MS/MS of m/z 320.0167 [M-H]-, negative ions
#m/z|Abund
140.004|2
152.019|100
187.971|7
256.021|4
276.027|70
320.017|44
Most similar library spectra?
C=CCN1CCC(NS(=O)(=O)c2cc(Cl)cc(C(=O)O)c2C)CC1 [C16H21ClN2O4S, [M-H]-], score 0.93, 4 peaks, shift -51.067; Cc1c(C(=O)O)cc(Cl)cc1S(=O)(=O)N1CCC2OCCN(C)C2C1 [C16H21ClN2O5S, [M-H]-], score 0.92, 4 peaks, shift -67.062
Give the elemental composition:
C12H13ClFNO4S
Annotated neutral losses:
CO2 (carbon dioxide) to 276.027
What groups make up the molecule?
carboxylic acid; sulfonamide; benzene ring; pyrrolidine; aryl chloride
Propose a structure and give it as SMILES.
Cc1c(Cl)cc(C(=O)O)cc1S(=O)(=O)N1CCC(F)C1
Which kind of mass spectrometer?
Bruker timsTOF Pro 2
Energy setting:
20 eV
CCS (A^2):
165.7
